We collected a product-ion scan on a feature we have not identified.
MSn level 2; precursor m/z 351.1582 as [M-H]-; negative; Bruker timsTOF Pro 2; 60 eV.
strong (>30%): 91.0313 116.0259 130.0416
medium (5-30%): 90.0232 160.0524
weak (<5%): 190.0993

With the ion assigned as [M-H]-, the free molecule has mass 351.1582 + 1.0073 = 352.1655.
Taking C18H20N6O2 from the 58 candidates at 10 ppm (+2.0 ppm error, RDBE 12).
Which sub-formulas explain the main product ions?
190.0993 C10H12N3O-, loss of C8H7N3O
160.0524 C8H6N3O-, loss of C10H13N3O
130.0416 C7H4N3-, loss of C11H15N3O2
116.0259 C6H2N3-, loss of C12H17N3O2
91.0313 C5H3N2-, loss of C13H16N4O2
90.0232 C5H2N2-, loss of C13H17N4O2
Structural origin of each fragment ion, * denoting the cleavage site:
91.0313 *c1cc(C#N)c[nH]1
90.0232 *c1cc(C#N)c[nH]1
Output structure N#Cc1c[nH]c(C(=O)N2CCOC(c3ccnc(N4CCCC4)n3)C2)c1, formula C18H20N6O2.
